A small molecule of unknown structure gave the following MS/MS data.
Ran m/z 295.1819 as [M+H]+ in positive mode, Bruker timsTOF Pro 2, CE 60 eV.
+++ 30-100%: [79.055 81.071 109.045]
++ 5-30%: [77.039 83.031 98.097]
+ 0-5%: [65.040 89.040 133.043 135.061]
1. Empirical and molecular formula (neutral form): C16H23FN2O2
2. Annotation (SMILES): O=C(NCCCc1cccc(F)c1)NCC1CCCC1O
3. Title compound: 1-[3-(3-fluorophenyl)propyl]-3-[(2-hydroxycyclopentyl)methyl]urea
